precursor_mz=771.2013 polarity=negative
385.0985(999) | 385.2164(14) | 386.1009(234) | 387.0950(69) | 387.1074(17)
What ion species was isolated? [2M-H]-. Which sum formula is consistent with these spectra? C18H18N4O4S. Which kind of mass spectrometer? Bruker timsTOF Pro 2. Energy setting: 40 eV. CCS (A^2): 268.9.
